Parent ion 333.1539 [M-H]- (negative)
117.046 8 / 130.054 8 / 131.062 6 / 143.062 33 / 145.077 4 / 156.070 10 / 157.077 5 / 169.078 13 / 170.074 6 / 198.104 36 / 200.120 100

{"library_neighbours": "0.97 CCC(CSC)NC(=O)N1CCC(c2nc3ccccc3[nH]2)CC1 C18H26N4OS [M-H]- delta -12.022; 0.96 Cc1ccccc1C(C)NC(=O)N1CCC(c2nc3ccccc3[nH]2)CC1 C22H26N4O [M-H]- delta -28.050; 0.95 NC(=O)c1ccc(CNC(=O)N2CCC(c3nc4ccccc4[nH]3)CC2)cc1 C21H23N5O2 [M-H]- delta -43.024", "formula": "C17H20F2N4O", "fragments": "198.104 C12H12N3-, 169.078 C11H9N2-, 156.070 C10H8N2-, 143.062 C6H8FN2O-, 130.054 C8H6N2-", "smiles": "O=C(NC1CC(F)(F)C1)N1CCC(c2nc3ccccc3[nH]2)CC1", "instrument": "Bruker timsTOF Pro 2", "collision_energy": "60 eV", "ccs": "180.2"}
